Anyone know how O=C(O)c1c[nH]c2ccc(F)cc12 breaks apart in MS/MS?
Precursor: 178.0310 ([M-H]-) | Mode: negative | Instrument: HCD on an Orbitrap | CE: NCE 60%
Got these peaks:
| m/z | rel. int. | ion |
|---|---|---|
| 50.003 | 3 |  |
| 64.019 | 10 |  |
| 114.034 | 54 | C8H4N- |
| 134.040 | 100 |  |
